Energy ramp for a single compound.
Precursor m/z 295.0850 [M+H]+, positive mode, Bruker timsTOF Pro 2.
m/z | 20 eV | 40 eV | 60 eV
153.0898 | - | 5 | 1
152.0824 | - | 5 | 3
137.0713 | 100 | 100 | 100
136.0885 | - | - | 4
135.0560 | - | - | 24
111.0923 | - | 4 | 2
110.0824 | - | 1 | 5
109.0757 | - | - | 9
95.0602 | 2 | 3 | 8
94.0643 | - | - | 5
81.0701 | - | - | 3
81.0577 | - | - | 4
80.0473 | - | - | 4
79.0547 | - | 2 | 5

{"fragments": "137.0713 C7H9N2O+, 135.0560 C7H7N2O+", "formula": "C12H14N4O3S", "smiles": "Cc1nn(C)c(C)c1C(=O)NCc1nc(C(=O)O)cs1"}
